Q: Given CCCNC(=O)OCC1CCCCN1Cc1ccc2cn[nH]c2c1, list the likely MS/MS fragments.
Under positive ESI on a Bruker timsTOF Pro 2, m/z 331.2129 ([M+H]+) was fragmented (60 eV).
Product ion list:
77.0390 [23]
98.0969 [12]
102.0464 [3]
103.0548 [10]
104.0505 [9]
131.0608 [100]
Ion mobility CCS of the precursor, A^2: 182.0
